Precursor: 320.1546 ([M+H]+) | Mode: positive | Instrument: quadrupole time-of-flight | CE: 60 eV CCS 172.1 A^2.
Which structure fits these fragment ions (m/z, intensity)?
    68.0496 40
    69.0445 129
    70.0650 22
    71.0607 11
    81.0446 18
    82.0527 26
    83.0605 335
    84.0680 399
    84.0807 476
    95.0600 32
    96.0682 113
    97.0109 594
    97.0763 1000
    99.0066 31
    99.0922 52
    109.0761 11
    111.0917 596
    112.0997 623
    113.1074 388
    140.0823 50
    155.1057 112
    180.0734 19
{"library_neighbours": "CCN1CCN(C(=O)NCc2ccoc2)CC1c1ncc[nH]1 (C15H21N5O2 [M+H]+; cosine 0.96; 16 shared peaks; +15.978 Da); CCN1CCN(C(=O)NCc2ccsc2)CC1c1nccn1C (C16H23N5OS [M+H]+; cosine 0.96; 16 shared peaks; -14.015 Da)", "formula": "C15H21N5OS", "precursor_ion": "C15H22N5OS+", "fragments": "113.1074 C6H13N2+; 112.0997 C6H12N2+; 111.0917 C6H11N2+; 97.0763 C5H9N2+; 97.0109 C5H5S+; 84.0807 C5H10N+; 84.0680 C4H8N2+; 83.0605 C4H7N2+", "smiles": "CCN1CCN(C(=O)NCc2ccsc2)CC1c1ncc[nH]1"}
